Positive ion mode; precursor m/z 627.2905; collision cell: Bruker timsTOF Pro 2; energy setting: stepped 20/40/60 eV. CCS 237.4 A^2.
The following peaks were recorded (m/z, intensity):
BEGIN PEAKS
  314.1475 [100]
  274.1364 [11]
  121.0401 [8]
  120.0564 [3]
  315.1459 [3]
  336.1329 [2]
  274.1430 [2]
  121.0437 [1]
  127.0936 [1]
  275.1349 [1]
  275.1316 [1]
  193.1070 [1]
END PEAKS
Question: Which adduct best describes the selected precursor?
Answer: [2M+H]+
Question: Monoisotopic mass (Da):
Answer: 313.1402
Question: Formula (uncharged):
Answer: C15H18F3N3O
Question: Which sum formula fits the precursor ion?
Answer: C30H37F6N6O2+
Question: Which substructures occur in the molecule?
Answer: amide, piperidine, trifluoromethyl
Question: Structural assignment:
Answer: Cc1ccc(C(=O)N2CCC(C(F)(F)F)C3(CCC3)C2)nn1
Question: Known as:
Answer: 6-(6-methylpyridazine-3-carbonyl)-9-(trifluoromethyl)-6-azaspiro[3.5]nonane
